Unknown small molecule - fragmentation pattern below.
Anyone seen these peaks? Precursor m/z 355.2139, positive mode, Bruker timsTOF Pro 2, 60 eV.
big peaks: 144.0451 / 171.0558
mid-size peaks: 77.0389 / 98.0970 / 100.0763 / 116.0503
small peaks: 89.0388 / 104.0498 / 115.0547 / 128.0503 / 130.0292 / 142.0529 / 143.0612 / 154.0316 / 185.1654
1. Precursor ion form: [M+H]+
2. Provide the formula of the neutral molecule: C20H26N4O2
3. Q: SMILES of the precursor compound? c1[nH]nc(-c2ccccc2)c1C(=O)N1CCCC(CN2CCOCC2)C1
4. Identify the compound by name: 4-{[1-(3-phenyl-1H-pyrazole-4-carbonyl)piperidin-3-yl]methyl}morpholine
